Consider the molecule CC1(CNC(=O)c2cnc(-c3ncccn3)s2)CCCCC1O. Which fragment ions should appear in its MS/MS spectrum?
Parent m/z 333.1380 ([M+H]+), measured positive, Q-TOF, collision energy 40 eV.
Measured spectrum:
| MZ | Rel. Int. |
| --- | --- |
| 120.0557 | 52 |
| 137.0168 | 28 |
| 162.0120 | 47 |
| 164.0282 | 999 |
| 190.0073 | 269 |
| 207.0337 | 119 |
| 219.0339 | 192 |
| 315.1268 | 63 |
| 333.1388 | 132 |
Collision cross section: 181.8
